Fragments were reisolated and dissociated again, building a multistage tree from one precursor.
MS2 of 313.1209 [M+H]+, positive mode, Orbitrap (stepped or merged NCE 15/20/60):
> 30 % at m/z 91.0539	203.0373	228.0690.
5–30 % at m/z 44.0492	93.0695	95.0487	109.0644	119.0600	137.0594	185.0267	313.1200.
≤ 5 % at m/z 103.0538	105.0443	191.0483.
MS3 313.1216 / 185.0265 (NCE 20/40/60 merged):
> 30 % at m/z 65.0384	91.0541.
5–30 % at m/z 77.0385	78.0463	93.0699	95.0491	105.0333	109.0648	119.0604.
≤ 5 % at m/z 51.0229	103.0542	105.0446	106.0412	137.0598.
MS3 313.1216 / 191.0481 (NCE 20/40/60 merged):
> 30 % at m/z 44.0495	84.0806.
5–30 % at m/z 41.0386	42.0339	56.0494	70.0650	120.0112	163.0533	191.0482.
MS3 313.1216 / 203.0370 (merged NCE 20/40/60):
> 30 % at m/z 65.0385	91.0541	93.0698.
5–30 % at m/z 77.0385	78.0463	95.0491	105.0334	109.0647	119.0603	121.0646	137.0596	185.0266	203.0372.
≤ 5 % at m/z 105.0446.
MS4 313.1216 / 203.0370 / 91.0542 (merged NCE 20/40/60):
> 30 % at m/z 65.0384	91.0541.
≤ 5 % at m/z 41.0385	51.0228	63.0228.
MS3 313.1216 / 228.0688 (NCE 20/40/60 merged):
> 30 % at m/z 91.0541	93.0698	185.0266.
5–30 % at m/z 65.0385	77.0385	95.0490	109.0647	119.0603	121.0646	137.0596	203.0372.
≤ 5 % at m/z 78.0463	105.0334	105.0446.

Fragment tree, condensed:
C14H21N2O4S+, minus C6H12N2O gives C8H9O3S+
C14H21N2O4S+, minus C8H10O gives C6H11N2O3S+
C14H21N2O4S+, minus C4H7NO gives C10H14NO3S+
{"formula": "C14H20N2O4S", "smiles": "COc1ccc(C)cc1S(=O)(=O)N(C)CC(=O)NC1CC1"}
